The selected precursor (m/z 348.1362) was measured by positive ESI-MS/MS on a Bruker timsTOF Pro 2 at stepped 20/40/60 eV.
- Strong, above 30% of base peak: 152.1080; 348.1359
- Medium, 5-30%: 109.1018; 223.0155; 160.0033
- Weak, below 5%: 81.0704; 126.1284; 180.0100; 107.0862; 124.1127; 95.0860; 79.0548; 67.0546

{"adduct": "[M+H]+", "neutral_mass": "347.1279", "fragments": "223.0155 C7H6F3N2OS+; 180.0100 C6H5F3NS+; 152.1080 C9H14NO+; 126.1284 C8H16N+; 124.1127 C8H14N+; 109.1018 C8H13+; 81.0704 C6H9+", "formula": "C15H20F3N3OS", "rdbe": "6", "groups": "urea; pyrrolidine; thiazole; trifluoromethyl", "smiles": "O=C(NCCc1nc(C(F)(F)F)cs1)N1CCC2CCCCC21", "name": "N-{2-[4-(trifluoromethyl)-1,3-thiazol-2-yl]ethyl}-octahydro-1H-indole-1-carboxamide"}
